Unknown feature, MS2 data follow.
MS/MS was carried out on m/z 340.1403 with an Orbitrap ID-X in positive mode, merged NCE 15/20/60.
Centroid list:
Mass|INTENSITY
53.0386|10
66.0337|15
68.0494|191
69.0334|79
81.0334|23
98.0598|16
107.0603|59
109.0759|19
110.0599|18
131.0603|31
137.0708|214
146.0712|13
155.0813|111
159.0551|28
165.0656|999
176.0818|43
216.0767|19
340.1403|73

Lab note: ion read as [M+H]+, so M = 340.1403 - 1.0073 = 339.1330 Da.
Accurate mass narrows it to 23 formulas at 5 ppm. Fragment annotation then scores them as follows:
C17H17N5O3 -0.3 ppm, 100%
C12H18ClN9O +2.2 ppm, 94%
C11H18N9O2P +2.7 ppm, 100%
C12H17F4N5O2 +3.5 ppm, 93%
C14H18FN5O4 -3.7 ppm, 100%
Fragment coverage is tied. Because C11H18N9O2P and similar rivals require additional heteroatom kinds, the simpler C17H17N5O3 is chosen (-0.3 ppm; RDBE 12).
Consistent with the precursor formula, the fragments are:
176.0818 C9H10N3O+, loss of C8H8N2O2
165.0656 C8H9N2O2+, loss of C9H9N3O
137.0708 C7H9N2O+, loss of C10H9N3O2
131.0603 C8H7N2+, loss of C9H11N3O3
107.0603 C6H7N2+, loss of C11H11N3O3
69.0334 C4H5O+, loss of C13H13N5O2
Correct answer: Cc1ncn(CC(=O)NCc2nccnc2-c2ccco2)c(=O)c1C with formula C17H17N5O3
